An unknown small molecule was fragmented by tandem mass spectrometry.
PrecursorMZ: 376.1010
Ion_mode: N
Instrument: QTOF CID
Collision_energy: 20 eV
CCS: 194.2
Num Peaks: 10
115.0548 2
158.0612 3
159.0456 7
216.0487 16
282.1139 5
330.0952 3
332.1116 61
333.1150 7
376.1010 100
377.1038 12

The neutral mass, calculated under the [M-H]- assumption, is 376.1010 + 1.0073 = 377.1083 Da.
Accurate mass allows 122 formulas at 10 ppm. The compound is C19H17F2NO5 (+2.1 ppm, 11 rings plus double bonds).
Breaking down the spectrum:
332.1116 C18H16F2NO3-, loss of carbon dioxide (CO2)
282.1139 C17H16NO3-, loss of C2F2O2
216.0487 C9H8F2NO3-, loss of C10H8O2
159.0456 C10H7O2-, loss of C9H9F2NO3
158.0612 C10H8NO-, loss of C9H8F2O4
Q: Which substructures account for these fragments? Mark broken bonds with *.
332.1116 *C1(NC(=O)c2ccc(OC)c(OC(F)F)c2)Cc2ccccc2C1
282.1139 *Oc1cc(C(=O)NC2(*)Cc3ccccc3C2)ccc1OC
216.0487 *NC(=O)c1ccc(OC)c(OC(F)F)c1
159.0456 *C1(C(=O)O)Cc2ccccc2C1
Confirmed: COc1ccc(C(=O)NC2(C(=O)O)Cc3ccccc3C2)cc1OC(F)F (C19H17F2NO5).
